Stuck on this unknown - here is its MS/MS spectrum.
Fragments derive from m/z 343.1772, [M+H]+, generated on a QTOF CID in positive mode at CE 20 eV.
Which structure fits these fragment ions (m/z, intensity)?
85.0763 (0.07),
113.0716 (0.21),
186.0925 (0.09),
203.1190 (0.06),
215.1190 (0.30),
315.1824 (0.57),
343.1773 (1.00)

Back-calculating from [M+H]+, 343.1772 - 1.0073 yields a neutral mass of 342.1699 Da.
Mass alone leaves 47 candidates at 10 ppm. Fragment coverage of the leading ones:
C10H24ClFN8O2 +1.3 ppm, 100%
C9H24FN8O3P +1.8 ppm, 100%
C18H22N4O3 +2.1 ppm, 100%
C12H23N8O2P +5.2 ppm, 100%
C11H19FN10O2 +6.7 ppm, 100%
Result: C18H22N4O3 (+2.1 ppm, RDBE 10). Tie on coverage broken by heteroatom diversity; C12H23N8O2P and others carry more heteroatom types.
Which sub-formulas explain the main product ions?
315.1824 C17H23N4O2+, loss of carbon monoxide (CO)
215.1190 C13H15N2O+, loss of C5H8N2O2
186.0925 C12H12NO+, loss of C6H11N3O2
113.0716 C5H9N2O+, loss of C13H14N2O2
85.0763 C4H9N2+, loss of C14H14N2O3
Here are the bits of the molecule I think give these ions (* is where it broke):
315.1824 *CN(CCN*)CC(=O)NCCc1nc(-c2ccccc2)oc1C
186.0925 *CCc1nc(-c2ccccc2)oc1C
113.0716 *CN1CCNC(=O)C1
Our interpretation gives N-[2-(5-methyl-2-phenyl-1,3-oxazol-4-yl)ethyl]-2-(3-oxopiperazin-1-yl)acetamide (C18H22N4O3): O=C1CN(CC(=O)NCCc2nc(-c3ccccc3)oc2C)CCN1
